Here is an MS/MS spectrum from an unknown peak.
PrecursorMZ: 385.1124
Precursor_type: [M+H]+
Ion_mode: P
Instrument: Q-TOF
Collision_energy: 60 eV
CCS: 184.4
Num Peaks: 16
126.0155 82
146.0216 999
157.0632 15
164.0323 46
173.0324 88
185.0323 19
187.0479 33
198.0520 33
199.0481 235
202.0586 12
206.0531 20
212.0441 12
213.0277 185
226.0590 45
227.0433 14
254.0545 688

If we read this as [M+H]+, the neutral should be 385.1124 - 1.0073 = 384.1051 Da.
Elemental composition C16H15F3N4O4 (+1.5 ppm, RDBE 10), picked from 159 formulas within 10 ppm.
Annotated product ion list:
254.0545 C11H7F3N3O+, loss of C5H9NO3
226.0590 C10H7F3N3+, loss of C6H9NO4
146.0216 C6H3F3N+, loss of C10H13N3O4
126.0155 C6H2F2N+, loss of C10H14FN3O4
Substructures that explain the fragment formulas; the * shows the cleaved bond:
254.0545 *C(=O)c1cnn(-c2ccc(C(F)(F)F)cn2)c1C
226.0590 *c1cnn(-c2ccc(C(F)(F)F)cn2)c1C
146.0216 *c1ccc(C(F)(F)F)cn1
Here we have 4-{5-methyl-1-[5-(trifluoromethyl)pyridin-2-yl]-1H-pyrazole-4-carbonyl}morpholine-2-carboxylic acid, C16H15F3N4O4, whose SMILES is Cc1c(C(=O)N2CCOC(C(=O)O)C2)cnn1-c1ccc(C(F)(F)F)cn1.
